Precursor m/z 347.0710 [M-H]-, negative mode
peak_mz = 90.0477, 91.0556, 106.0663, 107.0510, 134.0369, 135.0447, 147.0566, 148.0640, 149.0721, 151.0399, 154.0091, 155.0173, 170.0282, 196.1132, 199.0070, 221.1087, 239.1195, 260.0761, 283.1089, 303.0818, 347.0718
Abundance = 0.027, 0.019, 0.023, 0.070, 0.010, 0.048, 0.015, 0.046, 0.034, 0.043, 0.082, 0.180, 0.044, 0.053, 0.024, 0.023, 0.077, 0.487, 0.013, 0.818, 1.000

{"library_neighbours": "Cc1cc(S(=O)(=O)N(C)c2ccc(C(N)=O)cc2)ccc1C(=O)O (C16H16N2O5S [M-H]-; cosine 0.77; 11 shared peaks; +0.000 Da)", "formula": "C16H16N2O5S", "fragments": "303.0818 C15H15N2O3S-; 260.0761 C14H14NO2S-; 155.0173 C7H7O2S-; 154.0091 C7H6O2S-; 107.0510 C7H7O-", "groups": "carboxylic acid; amide; aniline nitrogen; sulfonamide; benzene ring", "smiles": "Cc1cc(C(N)=O)ccc1NS(=O)(=O)c1ccc(C(=O)O)c(C)c1", "instrument": "Bruker timsTOF Pro 2", "collision_energy": "20/40/60 eV combined", "ccs": "169.3"}
